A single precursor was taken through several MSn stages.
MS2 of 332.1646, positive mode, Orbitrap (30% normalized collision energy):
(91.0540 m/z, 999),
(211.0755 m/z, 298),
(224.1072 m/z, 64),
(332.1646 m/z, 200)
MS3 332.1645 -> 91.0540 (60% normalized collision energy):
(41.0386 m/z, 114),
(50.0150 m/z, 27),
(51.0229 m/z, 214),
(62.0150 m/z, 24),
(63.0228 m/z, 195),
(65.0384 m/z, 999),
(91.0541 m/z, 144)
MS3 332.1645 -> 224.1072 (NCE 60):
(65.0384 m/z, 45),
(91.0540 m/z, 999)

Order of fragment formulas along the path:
C22H22NO2+ -(C15H15NO2)-> C7H7+
C22H22NO2+ -(C7H8O)-> C15H14NO+
Adduct: [M+H]+
Formula: C22H21NO2
Name: N-benzyl-4-(benzyloxy)-N-methylbenzamide
Smiles: CN(Cc1ccccc1)C(=O)c1ccc(OCc2ccccc2)cc1
